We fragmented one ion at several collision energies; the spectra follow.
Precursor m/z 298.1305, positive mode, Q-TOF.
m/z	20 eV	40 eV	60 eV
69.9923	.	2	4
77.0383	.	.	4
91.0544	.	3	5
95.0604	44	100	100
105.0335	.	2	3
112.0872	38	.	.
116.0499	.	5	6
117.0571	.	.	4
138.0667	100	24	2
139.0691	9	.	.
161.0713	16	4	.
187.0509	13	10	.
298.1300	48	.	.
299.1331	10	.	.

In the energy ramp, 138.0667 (C6H8N3O+) starts as the base peak and 95.0604 (C5H7N2+) ends as it.
ADDUCT: [M+H]+
FRAGMENTS: 187.0509 C10H7N2O2+, 161.0713 C9H9N2O+, 138.0667 C6H8N3O+, 112.0872 C5H10N3+, 95.0604 C5H7N2+
FORMULA: C15H15N5O2
SMILES: Cn1ccnc1CNC(=O)Nc1cc(-c2ccccc2)on1
